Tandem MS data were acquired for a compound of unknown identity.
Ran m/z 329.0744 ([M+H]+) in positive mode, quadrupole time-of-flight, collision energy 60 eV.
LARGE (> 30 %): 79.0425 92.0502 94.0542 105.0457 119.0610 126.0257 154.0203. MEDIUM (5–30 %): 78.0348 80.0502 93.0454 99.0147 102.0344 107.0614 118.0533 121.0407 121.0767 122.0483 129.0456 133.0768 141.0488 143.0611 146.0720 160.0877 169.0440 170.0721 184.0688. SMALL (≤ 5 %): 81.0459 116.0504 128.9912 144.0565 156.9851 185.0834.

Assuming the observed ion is [M+H]+, M is 329.0744 - 1.0073 = 328.0671 Da.
Entry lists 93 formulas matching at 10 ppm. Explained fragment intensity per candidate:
C14H11F3N2O4 +0.1 ppm, 100%
C12H14ClFN6S -0.6 ppm, 100%
C12H16N4O3S2 +2.3 ppm, 100%
While C12H16N4O3S2 and C14H11F3N2O4 explain an equal share of the peaks, the assignment goes to C12H16N4O3S2 (+2.3 ppm, RDBE 7).
Peak-by-peak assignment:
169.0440 C7H9N2OS+, loss of C5H8N2O2S
141.0488 C6H9N2S+, loss of C6H8N2O3S
92.0502 C6H6N+, loss of C6H11N3O3S2
81.0459 C4H5N2+, loss of C8H12N2O3S2
Which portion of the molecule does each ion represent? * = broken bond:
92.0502 *Nc1cccc(*)c1
81.0459 *c1cnc(C)[nH]1
The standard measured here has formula C12H16N4O3S2 and structure Cc1ncc(S(=O)(=O)Nc2cccc(N=S(C)(C)=O)c2)[nH]1.
